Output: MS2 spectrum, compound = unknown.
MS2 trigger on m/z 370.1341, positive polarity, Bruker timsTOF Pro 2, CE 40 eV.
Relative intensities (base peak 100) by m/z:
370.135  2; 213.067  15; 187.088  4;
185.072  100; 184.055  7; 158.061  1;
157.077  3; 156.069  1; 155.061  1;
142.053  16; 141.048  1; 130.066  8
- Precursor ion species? [M+H]+
- Molecular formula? C18H19N5O2S
- Connectivity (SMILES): c1cc(=O)c(C(=O)Nc2nnc(CC(C)C)s2)nn1-c1ccc(C)cc1
